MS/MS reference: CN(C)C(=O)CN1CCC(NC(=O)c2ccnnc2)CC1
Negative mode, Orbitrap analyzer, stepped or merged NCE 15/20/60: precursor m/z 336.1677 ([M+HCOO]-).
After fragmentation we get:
strong (>30%): 79.0296 [C4H3N2-] 290.1622 [C14H20N5O2-]
medium (5-30%): 44.9977
